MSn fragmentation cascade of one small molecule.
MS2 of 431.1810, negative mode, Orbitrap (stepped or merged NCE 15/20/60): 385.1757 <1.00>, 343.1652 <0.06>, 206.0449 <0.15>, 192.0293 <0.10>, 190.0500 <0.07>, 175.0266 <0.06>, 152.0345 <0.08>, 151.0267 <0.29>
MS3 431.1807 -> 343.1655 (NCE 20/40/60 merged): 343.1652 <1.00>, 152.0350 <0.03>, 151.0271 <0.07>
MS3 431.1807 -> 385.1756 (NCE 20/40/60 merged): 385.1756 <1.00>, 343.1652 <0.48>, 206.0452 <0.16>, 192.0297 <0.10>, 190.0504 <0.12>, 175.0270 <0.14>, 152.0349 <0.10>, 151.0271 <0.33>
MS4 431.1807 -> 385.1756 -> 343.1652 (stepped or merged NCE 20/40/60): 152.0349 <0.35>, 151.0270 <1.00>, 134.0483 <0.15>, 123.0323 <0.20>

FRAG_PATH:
C22H27N2O7- -(C3H4O3)-> C19H23N2O4-
C22H27N2O7- -(CH2O2)-> C21H25N2O5- -(C2H2O)-> C19H23N2O4-
In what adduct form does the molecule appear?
[M+HCOO]-
Molecular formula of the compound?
C21H26N2O5
What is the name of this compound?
Olodaterol
Structure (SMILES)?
COc1ccc(CC(C)(C)NCC(O)c2cc(O)cc3c2OCC(=O)N3)cc1
